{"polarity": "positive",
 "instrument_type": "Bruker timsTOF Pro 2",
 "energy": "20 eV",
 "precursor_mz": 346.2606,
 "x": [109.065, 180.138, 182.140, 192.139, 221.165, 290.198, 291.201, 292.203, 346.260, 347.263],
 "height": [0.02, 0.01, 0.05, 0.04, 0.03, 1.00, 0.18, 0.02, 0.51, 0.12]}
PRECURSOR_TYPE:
[M+H]+
Monoisotopic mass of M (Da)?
345.2529
Label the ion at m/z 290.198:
C15H24N5O+
What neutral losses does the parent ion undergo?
C4H8 (butene) to 290.198
Neutral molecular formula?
C19H31N5O
Substructures:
amide; secondary amine; piperidine
Give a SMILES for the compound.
CC(C)(C)n1ncnc1CNC1CCN(C(=O)C2CC23CCC3)CC1
What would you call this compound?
N-[(1-tert-butyl-1H-1,2,4-triazol-5-yl)methyl]-1-{spiro[2.3]hexane-1-carbonyl}piperidin-4-amine
